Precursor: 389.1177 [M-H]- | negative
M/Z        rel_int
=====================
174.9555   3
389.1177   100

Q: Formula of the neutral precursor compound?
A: C19H22N2O5S
Q: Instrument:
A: Orbitrap ID-X
Q: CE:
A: NCE 20
